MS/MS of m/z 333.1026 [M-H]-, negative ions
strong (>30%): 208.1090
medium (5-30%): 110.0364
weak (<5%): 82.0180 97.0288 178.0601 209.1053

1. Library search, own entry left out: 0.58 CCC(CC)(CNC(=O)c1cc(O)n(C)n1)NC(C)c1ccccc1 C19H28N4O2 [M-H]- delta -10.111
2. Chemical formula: C15H18N4O3S
3. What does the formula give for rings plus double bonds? 9
4. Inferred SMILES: c1(-c2nnc(NC(=O)N3CCC4(CCOCC4)C3)s2)ccco1
5. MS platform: Bruker timsTOF Pro 2
6. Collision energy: 60 eV
7. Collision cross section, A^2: 261.1
